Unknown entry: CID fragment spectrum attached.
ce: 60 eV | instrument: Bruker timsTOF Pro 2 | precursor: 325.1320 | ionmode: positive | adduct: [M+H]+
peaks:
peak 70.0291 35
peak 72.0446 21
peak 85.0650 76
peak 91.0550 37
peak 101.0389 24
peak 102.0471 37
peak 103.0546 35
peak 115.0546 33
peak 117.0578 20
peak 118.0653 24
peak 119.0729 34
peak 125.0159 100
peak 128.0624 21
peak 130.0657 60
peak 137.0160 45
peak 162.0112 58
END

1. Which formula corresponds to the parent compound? C16H21ClN2O3
2. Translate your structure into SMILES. COC1(C)CC1NC(=O)N1CCOC(c2cccc(Cl)c2)C1
